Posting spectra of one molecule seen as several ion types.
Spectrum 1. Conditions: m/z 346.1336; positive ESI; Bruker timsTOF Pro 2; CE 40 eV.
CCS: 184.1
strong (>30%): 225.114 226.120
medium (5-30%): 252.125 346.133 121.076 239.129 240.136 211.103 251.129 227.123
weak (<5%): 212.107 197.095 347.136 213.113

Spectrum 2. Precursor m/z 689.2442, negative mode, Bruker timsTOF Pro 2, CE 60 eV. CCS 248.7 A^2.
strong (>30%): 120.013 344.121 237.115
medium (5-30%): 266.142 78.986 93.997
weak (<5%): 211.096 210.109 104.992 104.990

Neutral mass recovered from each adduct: 345.1263 from 346.1336 as [M+H]+, 345.1257 from 689.2442 as [2M-H]-.
1. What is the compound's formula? C16H19N5O2S
2. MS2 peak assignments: from the [2M-H]- precursor, 266.142 C15H16N5-, 237.115 C14H13N4-, 120.013 C3H6NO2S-, 93.997 CH4NO2S-, 78.986 CH3O2S-
3. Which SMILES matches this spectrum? CS(=O)(=O)NC1CN(c2nc(-c3cccnc3)nc3c2CCC3)C1
